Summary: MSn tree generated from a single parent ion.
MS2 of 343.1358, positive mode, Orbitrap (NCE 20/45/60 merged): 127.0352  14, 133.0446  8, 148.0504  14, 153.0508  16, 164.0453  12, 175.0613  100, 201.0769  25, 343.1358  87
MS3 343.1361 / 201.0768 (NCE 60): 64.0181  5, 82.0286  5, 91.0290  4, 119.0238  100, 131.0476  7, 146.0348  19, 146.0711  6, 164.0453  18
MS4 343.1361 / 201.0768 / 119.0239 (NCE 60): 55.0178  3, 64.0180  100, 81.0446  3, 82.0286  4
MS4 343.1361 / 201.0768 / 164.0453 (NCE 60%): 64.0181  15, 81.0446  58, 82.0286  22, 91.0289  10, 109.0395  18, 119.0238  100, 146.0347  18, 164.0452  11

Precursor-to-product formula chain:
C18H17F2N4O+, minus C8H8F2 gives C10H9N4O+
Ion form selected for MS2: [M+H]+
Which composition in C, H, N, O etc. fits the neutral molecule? C18H16F2N4O
Assigned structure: c1cc2c(=O)[nH]cnc2c(N2CCC(c3ccc(F)c(F)c3)CC2)n1
